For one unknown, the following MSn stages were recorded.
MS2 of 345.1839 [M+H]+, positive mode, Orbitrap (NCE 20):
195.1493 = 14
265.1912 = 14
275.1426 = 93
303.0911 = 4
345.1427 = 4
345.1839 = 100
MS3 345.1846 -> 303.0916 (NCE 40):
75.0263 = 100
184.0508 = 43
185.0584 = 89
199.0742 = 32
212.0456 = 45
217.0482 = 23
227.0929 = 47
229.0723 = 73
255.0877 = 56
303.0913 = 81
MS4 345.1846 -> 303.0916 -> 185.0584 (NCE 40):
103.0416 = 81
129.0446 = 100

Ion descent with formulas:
C16H29N2O4S+ -(H12NO)-> C16H17NO3S+
- What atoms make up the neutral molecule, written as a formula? C16H28N2O4S
- Proposed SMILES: C1CN(C(=O)C(C)C)CCCN1C(=O)C1(S(C)(=O)=O)CCCC1
